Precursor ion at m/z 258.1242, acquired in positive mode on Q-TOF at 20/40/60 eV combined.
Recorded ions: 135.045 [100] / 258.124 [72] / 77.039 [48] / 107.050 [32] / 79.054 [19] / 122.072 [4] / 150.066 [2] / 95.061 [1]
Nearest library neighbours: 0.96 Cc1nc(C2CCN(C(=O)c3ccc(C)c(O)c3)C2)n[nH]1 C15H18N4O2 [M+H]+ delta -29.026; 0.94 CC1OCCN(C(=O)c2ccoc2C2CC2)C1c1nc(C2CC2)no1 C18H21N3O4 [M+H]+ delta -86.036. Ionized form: [M+H]+. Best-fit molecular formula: C14H15N3O2. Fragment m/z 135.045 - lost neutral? C6H9N3. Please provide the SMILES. Cc1ccc(C(=O)N2CCCc3n[nH]cc32)cc1O. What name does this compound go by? 2-methyl-5-{2H,4H,5H,6H,7H-pyrazolo[4,3-b]pyridine-4-carbonyl}phenol.
